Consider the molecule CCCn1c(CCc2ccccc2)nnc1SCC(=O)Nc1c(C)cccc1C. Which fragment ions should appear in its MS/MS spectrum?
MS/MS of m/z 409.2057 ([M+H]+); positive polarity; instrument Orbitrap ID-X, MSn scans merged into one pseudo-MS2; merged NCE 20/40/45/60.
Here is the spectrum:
LARGE (> 30 %): 218.075 [C11H12N3S+], 288.117 [C15H18N3OS+], 409.205 [C23H29N4OS+]
MEDIUM (5–30 %): 91.054 [C7H7+], 103.054 [C8H7+], 120.081 [C8H10N+], 130.065 [C9H8N+], 159.092, 160.099, 246.070 [C12H12N3OS+]
SMALL (≤ 5 %): 115.054, 260.121 [C14H18N3S+]
